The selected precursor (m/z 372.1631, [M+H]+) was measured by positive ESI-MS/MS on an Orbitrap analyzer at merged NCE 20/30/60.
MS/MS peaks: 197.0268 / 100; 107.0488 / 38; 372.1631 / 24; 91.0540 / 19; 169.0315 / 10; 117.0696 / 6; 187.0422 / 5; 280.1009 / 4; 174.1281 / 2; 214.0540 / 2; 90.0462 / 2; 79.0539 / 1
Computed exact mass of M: 371.1555. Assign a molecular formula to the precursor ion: C21H26NO3S+. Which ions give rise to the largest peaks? 280.1009 C14H18NO3S+, 197.0268 C9H9O3S+, 169.0315 C8H9O2S+, 117.0696 C9H9+, 107.0488 C7H7O+, 91.0540 C7H7+. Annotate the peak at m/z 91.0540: C7H7+. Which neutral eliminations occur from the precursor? C7H8 (toluene) to 280.1009. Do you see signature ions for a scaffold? 91.0540 = benzyl/tropylium. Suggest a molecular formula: C21H25NO3S. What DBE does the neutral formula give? 10. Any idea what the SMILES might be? Cc1ccc(S(C)(=O)=O)cc1C(=O)N1CCCCC1Cc1ccccc1.
